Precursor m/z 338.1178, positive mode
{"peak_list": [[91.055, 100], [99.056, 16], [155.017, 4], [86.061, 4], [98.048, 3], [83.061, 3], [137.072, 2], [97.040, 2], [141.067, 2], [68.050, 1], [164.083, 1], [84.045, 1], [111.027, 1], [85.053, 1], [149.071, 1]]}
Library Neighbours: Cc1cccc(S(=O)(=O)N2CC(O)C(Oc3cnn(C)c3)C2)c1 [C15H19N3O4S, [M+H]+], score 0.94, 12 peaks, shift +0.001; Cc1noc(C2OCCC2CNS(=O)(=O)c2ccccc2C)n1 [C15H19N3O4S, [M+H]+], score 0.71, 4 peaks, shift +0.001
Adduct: [M+H]+
Neutral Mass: 337.1096
Formula: C15H19N3O4S
Precursor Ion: C15H20N3O4S+
Fragments: 155.017 C7H7O2S+, 99.056 C4H7N2O+, 91.055 C7H7+
Smiles: Cc1ccccc1S(=O)(=O)N1CC(O)C(Oc2cnn(C)c2)C1
Instrument: Bruker timsTOF Pro 2
Collision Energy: 40 eV
Ccs: 174.7
